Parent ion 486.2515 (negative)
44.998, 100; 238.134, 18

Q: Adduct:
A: [M+HCOO]-
Q: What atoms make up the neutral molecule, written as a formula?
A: C27H31N5O
Q: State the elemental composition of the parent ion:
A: C28H32N5O3-
Q: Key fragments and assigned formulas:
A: 238.134 C15H16N3-
Q: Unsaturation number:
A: 15
Q: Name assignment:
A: 2-(3-PHENYLPIPERAZIN-1-YL)-N-[2-(1,2,3,4-TETRAHYDROISOQUINOLIN-2-YL)ETHYL]PYRIDINE-4-CARBOXAMIDE
Q: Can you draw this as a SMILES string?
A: C1c2ccccc2CCN1CCNC(=O)c1ccnc(N2CCNC(c3ccccc3)C2)c1
Q: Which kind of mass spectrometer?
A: Orbitrap ID-X
Q: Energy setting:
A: 60% (normalized)
